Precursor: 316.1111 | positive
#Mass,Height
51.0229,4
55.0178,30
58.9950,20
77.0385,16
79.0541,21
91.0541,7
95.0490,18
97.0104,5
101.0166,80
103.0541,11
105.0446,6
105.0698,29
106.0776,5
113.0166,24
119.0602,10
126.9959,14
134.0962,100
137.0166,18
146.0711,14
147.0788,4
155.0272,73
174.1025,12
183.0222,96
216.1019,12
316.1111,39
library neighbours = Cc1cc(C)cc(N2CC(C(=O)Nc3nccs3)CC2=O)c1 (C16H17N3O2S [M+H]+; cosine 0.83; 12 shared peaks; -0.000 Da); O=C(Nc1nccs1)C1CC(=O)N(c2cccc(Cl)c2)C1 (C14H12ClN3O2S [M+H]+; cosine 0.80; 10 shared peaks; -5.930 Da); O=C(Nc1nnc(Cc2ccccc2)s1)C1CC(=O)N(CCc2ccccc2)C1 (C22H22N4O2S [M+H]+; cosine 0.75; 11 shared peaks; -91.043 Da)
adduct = [M+H]+
formula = C16H17N3O2S
diagnostic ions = 77.0385 = phenyl
smiles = c1c(C)ccc(N2CC(C(=O)Nc3nccs3)CC2=O)c1C
name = 1-(2,4-dimethylphenyl)-5-oxo-N-(1,3-thiazol-2-yl)pyrrolidine-3-carboxamide
instrument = Orbitrap ID-X, MSn scans merged into one pseudo-MS2
collision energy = stepped or merged NCE 15/20/40/60
